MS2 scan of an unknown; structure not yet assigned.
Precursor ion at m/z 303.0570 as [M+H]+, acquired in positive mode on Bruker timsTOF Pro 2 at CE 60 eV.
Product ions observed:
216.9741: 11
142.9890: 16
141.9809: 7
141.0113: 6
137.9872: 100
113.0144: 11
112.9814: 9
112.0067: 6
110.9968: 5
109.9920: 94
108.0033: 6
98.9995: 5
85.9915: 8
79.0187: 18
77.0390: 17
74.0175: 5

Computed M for [M+H]+: 303.0570 - 1.0073 = 302.0497
Mass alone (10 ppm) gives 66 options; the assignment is C12H15ClN2O3S, error +1.8 ppm, RDBE 6.
Proposed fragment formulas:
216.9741 C8H6ClO3S+, loss of C4H10N2
137.9872 C7H3ClO+, loss of C5H13N2O2S
113.0144 C6H6Cl+, loss of C6H10N2O3S
108.0033 C6H4S+, loss of C6H12ClN2O3
79.0187 C5H3O+, loss of C7H13ClN2O2S
77.0390 C6H5+, loss of C6H11ClN2O3S; phenyl
Solution: 1-(2-chloro-5-methanesulfonylbenzoyl)piperazine (C12H15ClN2O3S), SMILES CS(=O)(=O)c1ccc(Cl)c(C(=O)N2CCNCC2)c1.
